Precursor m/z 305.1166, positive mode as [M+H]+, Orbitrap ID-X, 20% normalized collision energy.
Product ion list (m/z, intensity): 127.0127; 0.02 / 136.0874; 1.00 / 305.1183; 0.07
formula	C15H17ClN4O
smiles	Cn1ncc2c1CCNC2C(=O)NCc1ccc(Cl)cc1
